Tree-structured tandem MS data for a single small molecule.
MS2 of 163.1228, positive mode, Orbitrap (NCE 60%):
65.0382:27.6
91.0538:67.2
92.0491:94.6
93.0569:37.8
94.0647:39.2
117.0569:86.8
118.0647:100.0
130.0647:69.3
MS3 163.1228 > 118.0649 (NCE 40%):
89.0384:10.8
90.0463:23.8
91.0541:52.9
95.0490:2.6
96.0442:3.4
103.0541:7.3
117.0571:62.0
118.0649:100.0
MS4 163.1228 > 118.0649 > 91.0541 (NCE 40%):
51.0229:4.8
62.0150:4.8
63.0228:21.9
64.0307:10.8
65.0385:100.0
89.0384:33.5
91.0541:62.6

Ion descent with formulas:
C10H15N2+ -(C2H7N)-> C8H8N+ -(CHN)-> C7H7+
Adduct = [M+H]+
Formula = C10H14N2
Class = Alkaloids and derivatives
Smiles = c1cncc(C2CCCCN2)c1
